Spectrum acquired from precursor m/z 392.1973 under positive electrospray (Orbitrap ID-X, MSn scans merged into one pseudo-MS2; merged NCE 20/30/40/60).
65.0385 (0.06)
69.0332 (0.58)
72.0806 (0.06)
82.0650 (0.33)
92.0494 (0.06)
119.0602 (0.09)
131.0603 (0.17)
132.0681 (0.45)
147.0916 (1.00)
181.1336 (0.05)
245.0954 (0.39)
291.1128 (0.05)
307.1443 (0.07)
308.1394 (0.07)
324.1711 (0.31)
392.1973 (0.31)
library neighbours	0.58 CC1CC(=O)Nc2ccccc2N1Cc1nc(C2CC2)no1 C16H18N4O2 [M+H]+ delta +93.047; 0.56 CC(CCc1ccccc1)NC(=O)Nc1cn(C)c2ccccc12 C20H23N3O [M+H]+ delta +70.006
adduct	[M+H]+
candidate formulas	C23H25N3O3 (+1.1 ppm), C13H31F2N5O2S2 (+3.3 ppm), C17H26N7O2P (+3.7 ppm), C15H29F4N3O2S (-4.2 ppm); 40 CHNOPSFCl formulas within 5 ppm
formula	C23H25N3O3
smiles	CCC1=Nc2ccccc2N=C(NC(=O)C2CC2)C1c1ccc(OC)c(OC)c1
